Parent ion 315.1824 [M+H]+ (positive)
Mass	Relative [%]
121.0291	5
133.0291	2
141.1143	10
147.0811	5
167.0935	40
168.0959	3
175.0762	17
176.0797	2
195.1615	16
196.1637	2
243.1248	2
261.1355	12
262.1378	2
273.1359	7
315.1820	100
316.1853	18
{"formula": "C17H22N4O2", "precursor_ion": "C17H23N4O2+", "fragments": "273.1359 C14H17N4O2+, 261.1355 C13H17N4O2+, 175.0762 C11H11O2+, 167.0935 C7H11N4O+, 141.1143 C6H13N4+", "smiles": "CC(C)c1nc(NC(=O)c2ccccc2OC2CCC2)n(C)n1", "instrument": "Bruker timsTOF Pro 2", "collision_energy": "20 eV", "ccs": "177.1"}
